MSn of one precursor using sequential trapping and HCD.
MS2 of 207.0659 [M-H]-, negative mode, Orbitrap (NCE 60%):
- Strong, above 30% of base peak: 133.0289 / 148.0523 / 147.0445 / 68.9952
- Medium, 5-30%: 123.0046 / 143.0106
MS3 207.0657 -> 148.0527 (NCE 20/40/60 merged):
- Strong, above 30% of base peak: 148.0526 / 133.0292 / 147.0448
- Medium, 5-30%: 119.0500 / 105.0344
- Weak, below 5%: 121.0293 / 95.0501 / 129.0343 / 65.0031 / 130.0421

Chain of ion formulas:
C11H11O4- -(C2H3O2)-> C9H8O2-
1. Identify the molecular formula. C11H12O4
2. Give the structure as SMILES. COc1cccc2c1OCC(C(=O)O)C2
